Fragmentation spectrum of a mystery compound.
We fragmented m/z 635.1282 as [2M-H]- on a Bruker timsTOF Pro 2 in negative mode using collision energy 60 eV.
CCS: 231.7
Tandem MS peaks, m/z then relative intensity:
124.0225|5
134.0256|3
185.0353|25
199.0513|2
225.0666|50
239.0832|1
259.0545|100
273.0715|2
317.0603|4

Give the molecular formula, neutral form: C15H14N2O4S. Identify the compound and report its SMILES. O(CC(=O)O)c1cccc(NC(=O)c2csc(C3CC3)n2)c1.
